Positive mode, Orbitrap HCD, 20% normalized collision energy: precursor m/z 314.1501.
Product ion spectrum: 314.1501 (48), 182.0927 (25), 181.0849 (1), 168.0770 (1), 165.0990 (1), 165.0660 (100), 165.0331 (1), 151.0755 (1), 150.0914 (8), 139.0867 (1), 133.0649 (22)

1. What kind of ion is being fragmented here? [M+H]+
2. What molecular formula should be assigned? C17H19N3O3
3. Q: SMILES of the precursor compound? COc1cc(CNC(=O)NC2c3ccccc3CC2O)ccn1
